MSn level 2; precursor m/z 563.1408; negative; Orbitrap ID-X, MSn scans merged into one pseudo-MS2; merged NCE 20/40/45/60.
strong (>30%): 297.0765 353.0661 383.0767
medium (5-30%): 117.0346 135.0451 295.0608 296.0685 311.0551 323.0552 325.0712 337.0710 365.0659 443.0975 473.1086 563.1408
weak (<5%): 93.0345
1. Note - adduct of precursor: [M-H]-
2. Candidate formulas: C26H28O14 (+0.3 ppm), C26H25ClF4N6S (-0.9 ppm), C37H25O4P (-1.7 ppm), C25H32Cl2F6OS (+4.5 ppm); 382 CHNOPSFCl formulas within 5 ppm
3. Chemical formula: C26H28O14
4. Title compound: Vicenin 3
5. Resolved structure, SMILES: O=c1cc(-c2ccc(O)cc2)oc2c(C3OCC(O)C(O)C3O)c(O)c(C3OC(CO)C(O)C(O)C3O)c(O)c12
